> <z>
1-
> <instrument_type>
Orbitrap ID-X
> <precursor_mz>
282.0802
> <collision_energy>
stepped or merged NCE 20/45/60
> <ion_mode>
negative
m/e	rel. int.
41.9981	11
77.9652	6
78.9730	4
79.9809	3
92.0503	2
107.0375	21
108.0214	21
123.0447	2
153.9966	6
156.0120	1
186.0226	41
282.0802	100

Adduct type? [M-H]-. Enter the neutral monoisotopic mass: 283.0878. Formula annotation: C13H17NO4S. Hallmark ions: 41.9981 = cyanate. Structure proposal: COc1ccccc1S(=O)(=O)NC(=O)C1CC1(C)C.
